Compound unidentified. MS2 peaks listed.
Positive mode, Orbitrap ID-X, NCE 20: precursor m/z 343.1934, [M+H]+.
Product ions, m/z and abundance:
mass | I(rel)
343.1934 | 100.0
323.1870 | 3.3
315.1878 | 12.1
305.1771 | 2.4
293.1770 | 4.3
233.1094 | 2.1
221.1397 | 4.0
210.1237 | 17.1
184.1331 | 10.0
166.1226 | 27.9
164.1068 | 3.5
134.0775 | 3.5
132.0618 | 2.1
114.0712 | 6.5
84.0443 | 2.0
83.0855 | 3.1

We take [M+H]+, so the intact neutral weighs 343.1934 - 1.0073 = 342.1861 Da.
At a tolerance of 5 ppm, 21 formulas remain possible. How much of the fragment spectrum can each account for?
C16H24F2N4O2 -1.8 ppm, 98%
C9H21F3N10O +2.7 ppm, 57%
C17H28FN2O2P -3.3 ppm, 71%
C18H28ClFN2O -3.8 ppm, 57%
C11H22N10O3 -4.4 ppm, 77%
Assigning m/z 114.0712 as C6H9FN+ works for C16H24F2N4O2; the same peak has no subformula in C11H22N10O3.
The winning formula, C16H24F2N4O2, shows a -1.8 ppm deviation and RDBE 6.
Sub-formulas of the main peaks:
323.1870 C16H24FN4O2+, loss of hydrogen fluoride (FH)
293.1770 C15H22FN4O+, loss of CH3FO
221.1397 C11H17N4O+, loss of C5H8F2O
134.0775 C6H10F2N+, loss of C10H15N3O2
114.0712 C6H9FN+, loss of C10H16FN3O2
83.0855 C6H11+, loss of C10H14F2N4O2
Explained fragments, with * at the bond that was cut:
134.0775 *CC1CN(*)CCC1(F)F
83.0855 *CC1CCCC1
Confirmed: Cc1c(C(=O)N2CCC(F)(F)C(CO)C2)nnn1CC1CCCC1 (C16H24F2N4O2).
